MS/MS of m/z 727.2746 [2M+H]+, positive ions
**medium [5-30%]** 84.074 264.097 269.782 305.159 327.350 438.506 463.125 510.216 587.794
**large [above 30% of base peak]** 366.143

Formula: C18H22ClN3O3
Rdbe: 9
Instrument: Bruker timsTOF Pro 2
Collision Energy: 60 eV
Ccs: 250.1
